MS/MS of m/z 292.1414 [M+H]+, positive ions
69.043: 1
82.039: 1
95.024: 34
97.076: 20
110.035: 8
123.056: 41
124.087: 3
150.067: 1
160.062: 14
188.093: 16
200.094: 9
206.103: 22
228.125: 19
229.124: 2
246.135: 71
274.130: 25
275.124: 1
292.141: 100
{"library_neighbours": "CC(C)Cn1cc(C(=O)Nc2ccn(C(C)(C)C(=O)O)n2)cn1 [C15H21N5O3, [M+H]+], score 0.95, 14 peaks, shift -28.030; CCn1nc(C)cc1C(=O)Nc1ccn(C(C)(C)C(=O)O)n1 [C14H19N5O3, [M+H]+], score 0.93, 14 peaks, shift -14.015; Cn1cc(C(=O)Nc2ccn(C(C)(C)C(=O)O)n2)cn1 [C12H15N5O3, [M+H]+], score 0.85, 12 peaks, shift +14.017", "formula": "C13H17N5O3", "fragments": "274.130 C13H16N5O2+; 246.135 C12H16N5O+; 206.103 C9H12N5O+; 123.056 C6H7N2O+; 95.024 C4H3N2O+", "neutral_losses": "H2O (water) to 274.130; CH2O2 (formic acid (or H2O + CO)) to 246.135", "smiles": "CCn1cc(C(=O)Nc2ccn(C(C)(C)C(=O)O)n2)cn1", "instrument": "Bruker timsTOF Pro 2", "collision_energy": "stepped 20/40/60 eV", "ccs": "170.7"}
